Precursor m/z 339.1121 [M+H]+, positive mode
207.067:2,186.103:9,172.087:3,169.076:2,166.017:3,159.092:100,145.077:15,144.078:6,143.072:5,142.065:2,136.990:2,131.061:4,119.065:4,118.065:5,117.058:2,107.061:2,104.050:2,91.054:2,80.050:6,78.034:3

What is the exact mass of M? 338.1047
Proposed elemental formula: C17H15ClN6
Translate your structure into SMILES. Cc1cc(C)n(-c2ccc(CNc3ncc(C#N)cc3Cl)cn2)n1
Instrument: Bruker timsTOF Pro 2
CE: 60 eV
Collision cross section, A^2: 187.5
